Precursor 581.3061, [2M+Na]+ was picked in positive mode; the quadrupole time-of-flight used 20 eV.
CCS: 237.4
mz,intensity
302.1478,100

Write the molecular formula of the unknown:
C14H21N3O3
Which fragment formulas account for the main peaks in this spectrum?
302.1478 C14H21N3NaO3+
